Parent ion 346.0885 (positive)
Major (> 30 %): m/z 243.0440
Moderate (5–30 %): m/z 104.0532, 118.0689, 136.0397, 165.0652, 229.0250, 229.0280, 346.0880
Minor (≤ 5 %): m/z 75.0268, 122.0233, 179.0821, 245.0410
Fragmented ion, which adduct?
[M+H]+
Candidate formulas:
C14H18ClFN3O2P (+0.9 ppm), C13H19N3O4S2 (-1.4 ppm), C13H14ClF2N5O2 (+2.4 ppm), C24H11NO2 (+6.5 ppm); 87 CHNOPSFCl formulas within 10 ppm
What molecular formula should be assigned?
C13H19N3O4S2
Best-matching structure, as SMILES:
COc1ncccc1C(=O)NCCS(=O)(=O)N1CCSCC1
Instrument:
Bruker timsTOF Pro 2
CE:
20 eV
Collision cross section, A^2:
181.1
